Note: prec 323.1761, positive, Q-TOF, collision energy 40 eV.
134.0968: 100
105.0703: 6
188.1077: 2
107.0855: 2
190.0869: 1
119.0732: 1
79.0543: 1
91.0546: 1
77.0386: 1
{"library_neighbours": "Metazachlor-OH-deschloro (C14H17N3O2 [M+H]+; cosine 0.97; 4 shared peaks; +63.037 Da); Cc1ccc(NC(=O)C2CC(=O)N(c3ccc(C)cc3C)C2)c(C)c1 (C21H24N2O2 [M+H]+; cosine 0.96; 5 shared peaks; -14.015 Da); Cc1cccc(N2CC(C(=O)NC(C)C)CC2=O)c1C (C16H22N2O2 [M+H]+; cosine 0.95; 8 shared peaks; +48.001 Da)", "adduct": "[M+H]+", "neutral_mass": "322.1681", "candidate_formulas": "C20H22N2O2 (+2.2 ppm), C14H24F2N2O4 (-4.9 ppm), C15H28FO4P (-6.5 ppm), C15H20F2N6 (-9.1 ppm); 28 CHNOPSFCl formulas within 10 ppm", "formula": "C20H22N2O2", "smiles": "Cc1ccccc1NC(=O)C1CC(=O)N(c2cccc(C)c2C)C1"}
